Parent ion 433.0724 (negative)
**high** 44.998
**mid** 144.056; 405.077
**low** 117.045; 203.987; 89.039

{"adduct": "[M+HCOO]-", "candidate_formulas": "C17H21ClO6S (-1.4 ppm), C12H14F5N4O3P (+4.7 ppm), C18H17ClN4O2S (-4.8 ppm); 99 CHNOPSFCl formulas within 5 ppm", "formula": "C18H17ClN4O2S", "fragments": "144.056 C8H6N3-", "smiles": "Cc1ccc(Cl)cc1S(=O)(=O)N1CC(n2cc(-c3ccccc3)nn2)C1", "instrument": "Orbitrap ID-X, MSn scans merged into one pseudo-MS2", "collision_energy": "NCE 15/20/40/60 merged"}
